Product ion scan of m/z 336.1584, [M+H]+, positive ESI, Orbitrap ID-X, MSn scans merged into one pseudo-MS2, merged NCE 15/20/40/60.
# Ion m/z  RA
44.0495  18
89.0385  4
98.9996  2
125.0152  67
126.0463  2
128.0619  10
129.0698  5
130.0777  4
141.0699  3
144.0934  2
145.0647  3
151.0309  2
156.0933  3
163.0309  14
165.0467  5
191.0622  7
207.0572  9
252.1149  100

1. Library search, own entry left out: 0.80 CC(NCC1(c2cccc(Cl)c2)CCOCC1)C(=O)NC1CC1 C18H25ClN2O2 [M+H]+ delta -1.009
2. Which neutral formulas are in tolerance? C16H22ClN5O (-0.5 ppm), C8H24Cl2FN9 (-1.3 ppm), C19H23F2NS (-2.4 ppm), C17H17N7O (+5.0 ppm); 21 CHNOPSFCl formulas within 5 ppm
3. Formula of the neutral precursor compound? C16H22ClN5O
4. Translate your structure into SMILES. CC(NCC1(c2ccc(Cl)cc2)CCOCC1)c1nnnn1C
